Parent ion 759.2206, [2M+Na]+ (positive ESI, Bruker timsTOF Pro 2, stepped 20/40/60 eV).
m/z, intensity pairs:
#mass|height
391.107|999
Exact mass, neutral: 368.1161
Which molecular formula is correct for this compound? C23H16N2O3
What's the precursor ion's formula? C46H32N4NaO6+
